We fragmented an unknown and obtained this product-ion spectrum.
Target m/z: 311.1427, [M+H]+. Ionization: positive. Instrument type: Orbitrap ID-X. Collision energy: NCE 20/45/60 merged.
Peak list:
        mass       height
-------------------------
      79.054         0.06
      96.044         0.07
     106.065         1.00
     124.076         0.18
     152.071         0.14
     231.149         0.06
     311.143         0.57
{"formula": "C15H22N2O3S", "smiles": "CCc1cccnc1C(=O)N1CCCC(S(C)(=O)=O)CC1"}
